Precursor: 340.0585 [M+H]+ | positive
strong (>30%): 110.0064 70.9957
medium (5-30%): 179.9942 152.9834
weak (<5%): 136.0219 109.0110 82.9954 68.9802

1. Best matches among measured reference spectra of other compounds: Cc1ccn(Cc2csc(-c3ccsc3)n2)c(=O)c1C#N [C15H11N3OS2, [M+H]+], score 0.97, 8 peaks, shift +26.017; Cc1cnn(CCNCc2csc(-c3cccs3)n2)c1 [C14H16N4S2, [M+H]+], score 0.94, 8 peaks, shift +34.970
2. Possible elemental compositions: C17H13N3OS2 (+3.6 ppm), C11H7F2N7O4 (-4.5 ppm), C10H14ClF4NO5 (+4.6 ppm), C12H5F4N7O (+6.1 ppm), C9H20F2NO4PS2 (-8.0 ppm); 105 CHNOPSFCl formulas within 10 ppm
3. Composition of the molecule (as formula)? C17H13N3OS2
4. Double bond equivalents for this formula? 13
5. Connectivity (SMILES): Cc1ccc2ncn(Cc3csc(-c4ccsc4)n3)c(=O)c2c1
6. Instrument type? Bruker timsTOF Pro 2
7. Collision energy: 60 eV
